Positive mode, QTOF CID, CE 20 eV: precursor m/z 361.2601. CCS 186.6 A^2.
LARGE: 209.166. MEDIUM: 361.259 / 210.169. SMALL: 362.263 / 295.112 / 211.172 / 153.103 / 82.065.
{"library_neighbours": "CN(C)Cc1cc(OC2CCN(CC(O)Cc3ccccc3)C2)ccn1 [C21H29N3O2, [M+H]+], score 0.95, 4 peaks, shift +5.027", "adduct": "[M+H]+", "neutral_mass": "360.2525", "candidate_formulas": "C20H32N4O2 (+0.8 ppm), C19H36O6 (+4.5 ppm), C20H37FO2S (+8.3 ppm); 17 CHNOPSFCl formulas within 10 ppm", "formula": "C20H32N4O2", "precursor_ion": "C20H33N4O2+", "fragments": "209.166 C12H21N2O+", "smiles": "CC1CCCN(C(=O)CN2CCC(Oc3ccnc(CN(C)C)c3)C2)C1"}
